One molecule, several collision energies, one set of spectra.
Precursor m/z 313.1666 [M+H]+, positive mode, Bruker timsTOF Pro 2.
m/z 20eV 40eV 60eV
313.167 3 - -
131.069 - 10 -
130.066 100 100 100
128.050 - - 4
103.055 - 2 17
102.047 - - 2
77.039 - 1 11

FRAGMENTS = 130.066 C9H8N+, 77.039 C6H5+
FORMULA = C17H20N4O2
SMILES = C1CC(CNCc2cccc3[nH]ccc23)OC1c1nc(C)no1
